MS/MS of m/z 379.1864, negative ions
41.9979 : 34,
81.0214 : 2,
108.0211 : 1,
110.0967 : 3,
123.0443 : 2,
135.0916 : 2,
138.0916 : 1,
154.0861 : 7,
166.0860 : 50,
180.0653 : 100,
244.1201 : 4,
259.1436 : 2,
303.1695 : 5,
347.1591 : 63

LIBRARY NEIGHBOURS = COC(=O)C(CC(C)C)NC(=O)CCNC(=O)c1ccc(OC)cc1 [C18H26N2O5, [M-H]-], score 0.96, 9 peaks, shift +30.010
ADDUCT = [M-H]-
CANDIDATE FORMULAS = C13H29N6O5P (-0.1 ppm), C19H28N2O6 (-2.8 ppm), C15H24F4N6O (-2.9 ppm), C18H34FO3PS (-3.6 ppm), C25H26F2O (-3.9 ppm); 30 CHNOPSFCl formulas within 5 ppm
FORMULA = C19H28N2O6
FRAGMENTS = 347.1591 C18H23N2O5-; 180.0653 C9H10NO3-; 166.0860 C9H12NO2-; 154.0861 C8H12NO2-; 41.9979 CNO-
NEUTRAL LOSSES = CH4O (methanol) to 347.1591
DIAGNOSTIC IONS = 41.9979 = cyanate
GROUPS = ester; amide; methoxy; benzene ring
NAME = methyl N-)(3,4-dimethoxyphenyl)carbonyl(-beta-alanylleucinate
SMILES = COC(=O)C(CC(C)C)NC(=O)CCNC(=O)c1ccc(OC)c(OC)c1
INSTRUMENT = Orbitrap ID-X
COLLISION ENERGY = stepped or merged NCE 15/20/60
